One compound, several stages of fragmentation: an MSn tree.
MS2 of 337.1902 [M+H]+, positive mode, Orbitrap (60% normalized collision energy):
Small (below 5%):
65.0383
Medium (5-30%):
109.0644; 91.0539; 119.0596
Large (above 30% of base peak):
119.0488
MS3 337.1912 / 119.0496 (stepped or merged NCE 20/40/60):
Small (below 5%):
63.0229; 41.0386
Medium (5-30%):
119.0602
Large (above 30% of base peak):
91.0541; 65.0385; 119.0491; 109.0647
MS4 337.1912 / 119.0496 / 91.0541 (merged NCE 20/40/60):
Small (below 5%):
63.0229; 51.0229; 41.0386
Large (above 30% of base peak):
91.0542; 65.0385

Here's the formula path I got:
C21H25N2O2+, minus C13H18N2O gives C8H7O+, minus CO gives C7H7+
{"formula": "C21H24N2O2", "smiles": "Cc1cccc(C(=O)N2CCCN(C(=O)c3cccc(C)c3)CC2)c1", "name": "1,4-Bis(3-methylbenzoyl)-1,4-diazepane"}
